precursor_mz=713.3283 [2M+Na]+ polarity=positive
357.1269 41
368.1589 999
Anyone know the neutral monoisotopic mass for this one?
345.1689
Deduce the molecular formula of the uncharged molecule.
C18H23N3O4
Which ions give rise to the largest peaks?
368.1589 C18H23N3NaO4+
MS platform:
Bruker timsTOF Pro 2
Energy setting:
20 eV
Collision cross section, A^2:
249.3
